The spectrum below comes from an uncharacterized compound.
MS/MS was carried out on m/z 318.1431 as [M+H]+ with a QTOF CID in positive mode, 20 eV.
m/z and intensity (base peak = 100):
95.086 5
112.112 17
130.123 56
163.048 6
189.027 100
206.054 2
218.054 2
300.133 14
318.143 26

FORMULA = C14H18F3N3O2
SMILES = O=C(NCC1CCCCC1O)Nc1ccc(C(F)(F)F)nc1
